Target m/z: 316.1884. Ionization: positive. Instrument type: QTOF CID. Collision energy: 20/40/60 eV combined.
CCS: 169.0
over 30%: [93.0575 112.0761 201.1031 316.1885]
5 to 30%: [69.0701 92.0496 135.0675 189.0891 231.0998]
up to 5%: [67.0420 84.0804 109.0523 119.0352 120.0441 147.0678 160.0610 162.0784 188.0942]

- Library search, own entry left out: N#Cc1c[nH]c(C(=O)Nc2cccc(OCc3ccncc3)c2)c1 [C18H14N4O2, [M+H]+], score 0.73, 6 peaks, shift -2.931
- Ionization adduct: [M+H]+
- exact_mass_neutral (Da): 315.1808
- Possible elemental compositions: C15H21N7O (+1.2 ppm), C15H29N3S2 (+2.6 ppm), C14H26ClN5O (-4.6 ppm); 21 CHNOPSFCl formulas within 10 ppm
- So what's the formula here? C15H21N7O
- Product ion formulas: 231.0998 C10H11N6O+; 112.0761 C6H10NO+; 93.0575 C6H7N+
- Diagnostic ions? 84.0804 = tetrahydropyridinium (piperidine type)
- Structure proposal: O=C(N1CCCCC1)N1CCN(c2ncnc3nc[nH]c23)CC1
